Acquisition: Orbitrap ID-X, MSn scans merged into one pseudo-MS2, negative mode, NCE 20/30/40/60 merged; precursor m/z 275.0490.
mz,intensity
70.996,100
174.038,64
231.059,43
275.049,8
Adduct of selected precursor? [M-H]-
Mass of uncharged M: 276.0569
Formulas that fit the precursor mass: C8H13ClN6OS (+1.0 ppm), C13H12N2O3S (-2.1 ppm), C7H11F3N2O6 (-2.3 ppm), C21H8O (-4.5 ppm); 24 CHNOPSFCl formulas within 5 ppm
Molecular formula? C13H12N2O3S
Major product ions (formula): 231.059 C12H11N2OS-; 174.038 C10H8NS-
Which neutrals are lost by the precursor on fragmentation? CO2 (carbon dioxide) to 231.059
Proposed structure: C(=O)(NC)c1sc(-c2cccc(C(=O)O)c2)nc1C
